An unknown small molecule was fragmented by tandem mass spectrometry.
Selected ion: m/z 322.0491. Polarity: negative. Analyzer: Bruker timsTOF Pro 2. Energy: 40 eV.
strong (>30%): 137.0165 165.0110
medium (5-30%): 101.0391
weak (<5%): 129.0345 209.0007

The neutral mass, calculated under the [M-H]- assumption, is 322.0491 + 1.0073 = 323.0564 Da.
Taking C15H14ClNO5 from the 84 candidates at 10 ppm (+1.0 ppm error, RDBE 9).
With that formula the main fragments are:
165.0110 C9H6ClO-, loss of C6H7NO4
137.0165 C8H6Cl-, loss of C7H7NO5
101.0391 C8H5-, loss of C7H8ClNO5
So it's Cc1c(C(=O)N2CCOCC2C(=O)O)oc2ccc(Cl)cc12, which fits C15H14ClNO5.
